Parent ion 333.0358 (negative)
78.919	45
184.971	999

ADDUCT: [M-H]-
NEUTRAL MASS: 334.0429
FORMULA: C14H15BrN4O
FRAGMENTS: 184.971 C6H6BrN2-, 78.919 Br-
DIAGNOSTIC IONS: 78.919 = bromide
SMILES: Cc1cncc(CNC(=O)Nc2ccc(Br)c(C)n2)c1
NAME: 1-(5-bromo-6-methylpyridin-2-yl)-3-[(5-methylpyridin-3-yl)methyl]urea
INSTRUMENT: Bruker timsTOF Pro 2
COLLISION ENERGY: 20 eV
CCS: 187.9
